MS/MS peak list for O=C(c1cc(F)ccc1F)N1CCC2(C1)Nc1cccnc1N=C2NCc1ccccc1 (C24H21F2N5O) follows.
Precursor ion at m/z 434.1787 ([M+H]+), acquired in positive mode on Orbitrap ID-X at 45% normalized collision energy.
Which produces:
mzs = [434.1780,327.1050,317.1207,263.1290,202.1088,187.0978,186.0900,185.0821,170.0712,160.0868,160.0739,146.0711,141.0145,91.0540];
intensities = [10,10,3,6,3,4,8,3,5,23,3,3,10,100];
ion = ["C24H22F2N5O+","C17H13F2N4O+","","C16H15N4+","C10H12N5+","C10H11N4+","C10H10N4+","C10H9N4+","C10H8N3+","C9H10N3+","C8H8N4+","C8H8N3+","C7H3F2O+","C7H7+"]
